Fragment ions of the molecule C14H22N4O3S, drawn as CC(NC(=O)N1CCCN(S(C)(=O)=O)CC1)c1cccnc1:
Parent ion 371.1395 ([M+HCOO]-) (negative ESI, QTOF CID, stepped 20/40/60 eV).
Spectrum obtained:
(78.986 8) <CH3O2S-> | (93.997 4) <CH4NO2S-> | (105.997 2) <C2H4NO2S-> | (120.012 5) <C3H6NO2S-> | (177.071 100) <C6H13N2O2S-> | (325.135 59) <C14H21N4O3S->
CCS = 182.2
